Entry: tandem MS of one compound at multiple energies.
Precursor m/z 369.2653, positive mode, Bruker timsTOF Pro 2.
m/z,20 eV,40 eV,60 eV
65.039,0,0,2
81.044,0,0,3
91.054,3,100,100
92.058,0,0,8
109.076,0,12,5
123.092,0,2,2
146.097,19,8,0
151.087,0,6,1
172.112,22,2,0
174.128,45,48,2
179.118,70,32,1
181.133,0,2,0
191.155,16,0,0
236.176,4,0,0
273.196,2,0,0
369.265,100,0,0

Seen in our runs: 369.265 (C22H33N4O+) tops the low-energy scan, 91.054 (C7H7+) tops the high-energy scan.
Name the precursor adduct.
[M+H]+
Main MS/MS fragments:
191.155 C12H19N2+; 179.118 C10H15N2O+; 174.128 C12H16N+; 172.112 C12H14N+; 146.097 C10H12N+; 109.076 C6H9N2+; 91.054 C7H7+
Write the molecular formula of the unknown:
C22H32N4O
What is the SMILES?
CCn1cc(C2OCCCC2NC2CCN(Cc3ccccc3)CC2)cn1
